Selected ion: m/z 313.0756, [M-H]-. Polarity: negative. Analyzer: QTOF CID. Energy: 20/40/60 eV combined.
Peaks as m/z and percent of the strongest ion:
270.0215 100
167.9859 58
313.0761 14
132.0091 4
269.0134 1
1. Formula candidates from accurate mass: C17H15ClN2O2 (+2.1 ppm), C11H16F2O8 (+4.9 ppm), C9H12FN8O2P (+7.6 ppm), C13H19N2O3PS (-8.0 ppm), C11H20Cl2N2O4 (+9.1 ppm); 62 CHNOPSFCl formulas within 10 ppm
2. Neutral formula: C17H15ClN2O2
3. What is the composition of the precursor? C17H14ClN2O2-
4. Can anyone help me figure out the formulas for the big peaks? 270.0215 C14H7ClN2O2-; 167.9859 C7H3ClNO2-; 132.0091 C7H2NO2-
5. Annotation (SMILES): CC(C)Oc1ccc(NC(=O)c2ccc(C#N)cc2)cc1Cl
